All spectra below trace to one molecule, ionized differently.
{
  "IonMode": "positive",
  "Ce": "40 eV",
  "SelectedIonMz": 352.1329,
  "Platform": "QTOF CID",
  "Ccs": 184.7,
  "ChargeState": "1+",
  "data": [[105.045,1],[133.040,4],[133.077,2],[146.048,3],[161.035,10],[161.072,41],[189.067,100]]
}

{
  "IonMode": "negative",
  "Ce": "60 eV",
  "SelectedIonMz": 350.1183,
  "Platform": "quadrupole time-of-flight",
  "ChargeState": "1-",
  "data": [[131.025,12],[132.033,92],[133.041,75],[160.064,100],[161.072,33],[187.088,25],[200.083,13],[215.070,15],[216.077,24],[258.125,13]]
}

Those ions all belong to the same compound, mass 351.1256 from 352.1329 as [M+H]+, 351.1256 from 350.1183 as [M-H]-.
Determine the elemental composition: C16H21N3O4S
Peak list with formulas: from the [M+H]+ precursor, 189.067 C10H9N2O2+, 161.072 C9H9N2O+, 161.035 C8H5N2O2+, 133.040 C7H5N2O+
Proposed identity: 4-(3-ethyl-2-oxo-2,3-dihydro-1H-1,3-benzodiazole-5-carbonyl)-2,6-dimethyl-1lambda6-thiomorpholine-1,1-dione
Structure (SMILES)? CCn1c(=O)[nH]c2ccc(C(=O)N3CC(C)S(=O)(=O)C(C)C3)cc21
